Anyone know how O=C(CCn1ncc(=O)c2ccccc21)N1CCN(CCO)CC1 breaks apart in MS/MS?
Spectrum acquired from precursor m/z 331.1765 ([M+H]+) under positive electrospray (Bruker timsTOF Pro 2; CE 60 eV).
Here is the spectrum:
MZ: 70.0287 | I: 9 | ion: C3H4NO+; MZ: 70.0642 | I: 6 | ion: C4H8N+; MZ: 77.0386 | I: 7 | ion: C6H5+; MZ: 84.0676 | I: 9 | ion: C4H8N2+; MZ: 84.0814 | I: 6 | ion: C5H10N+; MZ: 94.0658 | I: 7 | ion: C6H8N+;
MZ: 98.0607 | I: 8 | ion: C5H8NO+; MZ: 99.0905 | I: 5 | ion: C5H11N2+; MZ: 100.0725 | I: 5; MZ: 105.0323 | I: 15; MZ: 112.0782 | I: 6 | ion: C6H10NO+; MZ: 113.0721 | I: 20 | ion: C5H9N2O+;
MZ: 124.0731 | I: 5; MZ: 129.1009 | I: 6; MZ: 132.0447 | I: 100; MZ: 140.0935 | I: 6 | ion: C7H12N2O+; MZ: 148.0541 | I: 5; MZ: 159.0536 | I: 5
